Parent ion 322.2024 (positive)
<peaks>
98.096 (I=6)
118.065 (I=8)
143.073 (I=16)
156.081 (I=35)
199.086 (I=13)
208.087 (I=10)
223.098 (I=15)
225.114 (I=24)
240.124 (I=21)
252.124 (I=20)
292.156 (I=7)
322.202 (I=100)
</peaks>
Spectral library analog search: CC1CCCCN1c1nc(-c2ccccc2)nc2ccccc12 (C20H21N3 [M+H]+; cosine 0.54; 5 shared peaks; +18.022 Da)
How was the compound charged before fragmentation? [M+H]+
Possible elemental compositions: C11H24F5N5 (-0.2 ppm), C19H23N5 (-0.7 ppm), C16H32FNS2 (-2.8 ppm), C16H24FN5O (-4.3 ppm); 8 CHNOPSFCl formulas within 5 ppm
Which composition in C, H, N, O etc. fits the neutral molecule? C19H23N5
Major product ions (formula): 252.124 C14H14N5+; 240.124 C13H14N5+; 225.114 C13H13N4+
Tentative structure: Cc1nnc(N2CCC(C)CC2)c2nn(-c3ccccc3)c(C)c12
Instrument: Orbitrap ID-X
Energy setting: NCE 60%
